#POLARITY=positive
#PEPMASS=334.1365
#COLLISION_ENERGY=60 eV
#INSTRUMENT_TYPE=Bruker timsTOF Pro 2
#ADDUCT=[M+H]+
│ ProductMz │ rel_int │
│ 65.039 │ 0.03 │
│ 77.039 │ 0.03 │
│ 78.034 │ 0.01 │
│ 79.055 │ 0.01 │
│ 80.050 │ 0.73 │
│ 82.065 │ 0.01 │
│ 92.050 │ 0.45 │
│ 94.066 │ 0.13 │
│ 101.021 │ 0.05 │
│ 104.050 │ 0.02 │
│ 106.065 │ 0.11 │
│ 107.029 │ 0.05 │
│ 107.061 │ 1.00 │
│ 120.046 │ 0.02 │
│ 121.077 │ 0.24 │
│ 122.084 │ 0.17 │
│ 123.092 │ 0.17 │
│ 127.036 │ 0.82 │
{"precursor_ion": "C17H18F2N3O2+", "fragments": "127.036 C7H5F2+; 123.092 C7H11N2+; 122.084 C7H10N2+; 92.050 C6H6N+; 80.050 C5H6N+", "diagnostic_ions": "77.039 = phenyl", "formula": "C17H17F2N3O2", "smiles": "CN(Cc1ccncc1)C(=O)CNC(=O)Cc1ccc(F)c(F)c1"}
